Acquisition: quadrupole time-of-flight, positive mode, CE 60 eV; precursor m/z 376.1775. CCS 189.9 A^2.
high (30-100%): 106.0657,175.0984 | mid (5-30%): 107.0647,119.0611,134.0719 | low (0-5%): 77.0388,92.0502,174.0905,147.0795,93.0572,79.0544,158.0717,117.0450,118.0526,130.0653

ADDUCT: [M+H]+
NEUTRAL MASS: 375.1695
PRECURSOR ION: C21H22N5O2+
FORMULA: C21H21N5O2
RDBE: 14
SMILES: Cc1nc(-c2cccc(NC(=O)Cc3ccc(NC(=O)C4CC4)cc3)c2)n[nH]1
NAME: N-[4-({[3-(5-methyl-1H-1,2,4-triazol-3-yl)phenyl]carbamoyl}methyl)phenyl]cyclopropanecarboxamide
